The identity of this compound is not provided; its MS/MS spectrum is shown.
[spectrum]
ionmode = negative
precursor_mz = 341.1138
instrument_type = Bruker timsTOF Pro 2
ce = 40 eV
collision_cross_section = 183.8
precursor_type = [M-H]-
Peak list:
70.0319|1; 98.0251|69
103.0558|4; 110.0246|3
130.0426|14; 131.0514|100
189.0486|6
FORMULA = C16H17F3N2O3
SMILES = O=C(NC1CCc2c(O)cccc21)C1CC(=O)N(CC(F)(F)F)C1
NAME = N-(4-hydroxy-2,3-dihydro-1H-inden-1-yl)-5-oxo-1-(2,2,2-trifluoroethyl)pyrrolidine-3-carboxamide
